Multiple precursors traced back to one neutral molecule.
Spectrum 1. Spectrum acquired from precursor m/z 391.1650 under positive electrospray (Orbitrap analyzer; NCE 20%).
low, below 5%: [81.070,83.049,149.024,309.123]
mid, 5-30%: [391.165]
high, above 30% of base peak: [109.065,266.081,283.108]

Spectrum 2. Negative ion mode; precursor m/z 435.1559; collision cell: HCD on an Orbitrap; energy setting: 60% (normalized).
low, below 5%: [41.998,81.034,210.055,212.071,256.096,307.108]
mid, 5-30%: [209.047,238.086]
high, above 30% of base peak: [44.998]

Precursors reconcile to 390.1577 from 391.1650 as [M+H]+; 390.1577 from 435.1559 as [M+HCOO]-.
Neutral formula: C23H22N2O4
Exercise: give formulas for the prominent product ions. from the [M+HCOO]- precursor, 238.086 C15H12NO2-
Structure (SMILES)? CCN1C(=O)c2ccccc2Oc2ccc(C(=O)NC(C)Cc3ccco3)cc21
Name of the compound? 10-ETHYL-N-[1-(2-FURYL)-2-PROPANYL]-11-OXO-10,11-DIHYDRODIBENZO[B,F][1,4]OXAZEPINE-8-CARBOXAMIDE
